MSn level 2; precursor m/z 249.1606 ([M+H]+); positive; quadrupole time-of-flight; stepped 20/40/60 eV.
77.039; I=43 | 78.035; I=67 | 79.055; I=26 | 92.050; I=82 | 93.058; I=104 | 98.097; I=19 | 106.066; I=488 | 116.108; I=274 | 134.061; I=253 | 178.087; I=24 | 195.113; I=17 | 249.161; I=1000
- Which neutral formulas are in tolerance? C7H20N8S (+0.6 ppm), C11H21FN2O3 (-1.2 ppm), C14H20N2O2 (+3.4 ppm), C9H21ClN6 (+6.9 ppm); 7 CHNOPSFCl formulas within 10 ppm
- Suggest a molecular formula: C14H20N2O2
- Which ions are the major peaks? 134.061 C8H8NO+; 116.108 C6H14NO+; 106.066 C7H8N+
- Connectivity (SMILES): CCC1CN(C(=O)CCc2cccnc2)CCO1
